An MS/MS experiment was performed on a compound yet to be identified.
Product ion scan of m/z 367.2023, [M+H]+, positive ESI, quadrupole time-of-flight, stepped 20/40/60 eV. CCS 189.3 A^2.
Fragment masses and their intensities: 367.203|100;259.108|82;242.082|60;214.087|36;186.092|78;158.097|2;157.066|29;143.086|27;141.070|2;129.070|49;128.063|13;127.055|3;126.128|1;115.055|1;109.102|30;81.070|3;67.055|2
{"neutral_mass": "366.1943", "precursor_ion": "C22H27N2O3+", "fragments": "259.108 C14H15N2O3+, 242.082 C14H12NO3+, 186.092 C12H12NO+", "formula": "C22H26N2O3", "rdbe": "11", "groups": "amide, imide, benzene ring", "smiles": "O=C(CN1C(=O)CC2(CCc3ccccc32)C1=O)NCCC1=CCCCC1"}
